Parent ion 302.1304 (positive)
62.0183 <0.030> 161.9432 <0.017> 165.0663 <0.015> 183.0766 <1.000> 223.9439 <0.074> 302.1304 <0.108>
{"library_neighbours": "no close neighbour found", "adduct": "[M+H]+", "formula": "C16H16FN3O2", "rdbe": "10", "smiles": "Cc1nn(C)c(=O)c(C(=O)N2CCc3cccc(F)c32)c1C", "instrument": "Orbitrap ID-X", "collision_energy": "NCE 20%"}
